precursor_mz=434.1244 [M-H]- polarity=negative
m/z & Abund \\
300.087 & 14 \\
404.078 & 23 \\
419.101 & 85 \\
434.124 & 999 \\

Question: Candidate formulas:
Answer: C24H21NO7 (-0.3 ppm), C25H20ClF2N3 (+0.7 ppm), C19H22ClN5O5 (+1.7 ppm), C15H26ClF3N3O4P (+3.5 ppm); 101 CHNOPSFCl formulas within 5 ppm
Question: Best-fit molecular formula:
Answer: C24H21NO7
Question: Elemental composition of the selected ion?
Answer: C24H20NO7-
Question: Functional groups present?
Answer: amide, methoxy, benzene ring, furan
Question: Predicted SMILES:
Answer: COc1cc(-c2c(NC(=O)c3ccco3)oc3c(C)cccc3c2=O)cc(OC)c1OC
Question: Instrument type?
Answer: Orbitrap ID-X
Question: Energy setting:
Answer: NCE 20
